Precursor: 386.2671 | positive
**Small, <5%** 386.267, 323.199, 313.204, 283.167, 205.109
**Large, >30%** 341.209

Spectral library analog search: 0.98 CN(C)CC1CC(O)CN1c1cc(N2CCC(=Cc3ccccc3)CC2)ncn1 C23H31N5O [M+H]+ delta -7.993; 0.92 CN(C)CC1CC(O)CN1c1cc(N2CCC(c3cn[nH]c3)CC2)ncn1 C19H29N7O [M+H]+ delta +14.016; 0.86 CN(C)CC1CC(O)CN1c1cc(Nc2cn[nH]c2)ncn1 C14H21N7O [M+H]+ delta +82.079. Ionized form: [M+H]+. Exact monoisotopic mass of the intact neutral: 385.2590. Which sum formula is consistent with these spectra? C20H31N7O. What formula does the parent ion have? C20H32N7O+. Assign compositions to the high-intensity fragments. 341.209 C18H25N6O+, 323.199 C18H23N6+. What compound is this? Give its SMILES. CN(C)CC1CC(O)CN1c1cc(N2CCC(Cc3ccn[nH]3)CC2)ncn1. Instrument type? Bruker timsTOF Pro 2. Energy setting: 40 eV. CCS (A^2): 205.1.
